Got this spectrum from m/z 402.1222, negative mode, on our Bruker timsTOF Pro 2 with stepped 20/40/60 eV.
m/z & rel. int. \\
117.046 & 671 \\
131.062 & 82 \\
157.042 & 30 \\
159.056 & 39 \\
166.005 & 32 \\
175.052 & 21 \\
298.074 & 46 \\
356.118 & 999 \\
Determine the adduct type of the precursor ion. [M+HCOO]-
Ion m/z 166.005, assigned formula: C8H5ClNO-
Which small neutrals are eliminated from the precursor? CH2O2 (formic acid from the adduct) to 356.118
Neutral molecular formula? C19H20ClN3O2
Functional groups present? amide, alcohol, benzene ring, imidazole, aryl chloride
Inferred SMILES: O=C(Cn1cnc2ccccc21)N(CCCO)Cc1cccc(Cl)c1
Record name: 2-(1H-1,3-benzodiazol-1-yl)-N-[(3-chlorophenyl)methyl]-N-(3-hydroxypropyl)acetamide
